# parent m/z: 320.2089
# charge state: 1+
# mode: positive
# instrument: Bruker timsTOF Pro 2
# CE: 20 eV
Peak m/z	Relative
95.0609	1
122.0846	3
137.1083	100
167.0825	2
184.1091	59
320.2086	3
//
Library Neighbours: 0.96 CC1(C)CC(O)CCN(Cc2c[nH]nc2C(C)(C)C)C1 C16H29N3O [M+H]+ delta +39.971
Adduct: [M+H]+
Neutral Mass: 319.2008
Candidate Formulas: C16H25N5O2 (+2.5 ppm), C11H26ClN9 (+5.2 ppm), C11H25F4N5O (+6.6 ppm), C11H23F2N9 (-8.8 ppm); 11 CHNOPSFCl formulas within 10 ppm
Formula: C16H25N5O2
Groups: secondary amine; pyrazole
Smiles: Cc1noc(C2CCC(CNCc3c[nH]nc3C(C)(C)C)O2)n1
